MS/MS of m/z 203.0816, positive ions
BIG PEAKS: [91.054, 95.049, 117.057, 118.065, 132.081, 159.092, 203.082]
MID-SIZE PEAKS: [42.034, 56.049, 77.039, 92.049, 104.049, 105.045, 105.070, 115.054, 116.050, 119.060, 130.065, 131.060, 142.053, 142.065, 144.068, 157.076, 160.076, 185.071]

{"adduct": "[M+H]+", "neutral_mass": "202.0742", "candidate_formulas": "C11H10N2O2 (+0.5 ppm), C6H13F3N2S (-4.1 ppm), C6H11ClN6 (+4.7 ppm); 4 CHNOPSFCl formulas within 5 ppm", "formula": "C11H10N2O2", "groups": "carboxylic acid, benzene ring, pyrazole", "smiles": "Cc1c(C(=O)O)cnn1-c1ccccc1", "instrument": "Orbitrap ID-X", "collision_energy": "NCE 45%"}
